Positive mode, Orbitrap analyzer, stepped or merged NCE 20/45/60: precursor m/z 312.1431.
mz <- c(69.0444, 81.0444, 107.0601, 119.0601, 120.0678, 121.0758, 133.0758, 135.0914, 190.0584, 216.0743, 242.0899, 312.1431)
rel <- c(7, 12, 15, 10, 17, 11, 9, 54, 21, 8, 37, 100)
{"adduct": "[M+H]+", "neutral_mass": "311.1358", "precursor_ion": "C14H17F3N5+", "fragments": "242.0899 C11H11F3N3+; 190.0584 C7H7F3N3+; 135.0914 C8H11N2+", "formula": "C14H16F3N5", "rdbe": "8", "groups": "aniline nitrogen, piperidine, imidazole, pyrimidine, trifluoromethyl", "smiles": "Cc1cc(C(F)(F)F)nc(N2CCC(c3ncc[nH]3)CC2)n1"}
